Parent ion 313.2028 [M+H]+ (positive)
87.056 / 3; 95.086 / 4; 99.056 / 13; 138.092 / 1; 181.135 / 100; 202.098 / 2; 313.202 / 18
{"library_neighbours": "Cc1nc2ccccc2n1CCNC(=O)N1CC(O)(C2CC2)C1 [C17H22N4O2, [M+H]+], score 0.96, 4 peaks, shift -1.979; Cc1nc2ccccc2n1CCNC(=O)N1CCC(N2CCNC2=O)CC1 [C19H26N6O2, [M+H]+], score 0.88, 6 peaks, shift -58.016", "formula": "C18H24N4O", "fragments": "181.135 C10H17N2O+; 99.056 C4H7N2O+; 95.086 C7H11+", "smiles": "Cc1nc2ccccc2n1CCNC(=O)N1CCC2CCCC21", "instrument": "Bruker timsTOF Pro 2", "collision_energy": "stepped 20/40/60 eV", "ccs": "171.5"}
